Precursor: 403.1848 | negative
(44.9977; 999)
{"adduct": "[M+HCOO]-", "formula": "C18H25F3N2O2", "smiles": "CC(CCNC(=O)N1CC(C(C)(C)O)C1)c1cccc(C(F)(F)F)c1", "instrument": "Orbitrap ID-X", "collision_energy": "NCE 20"}
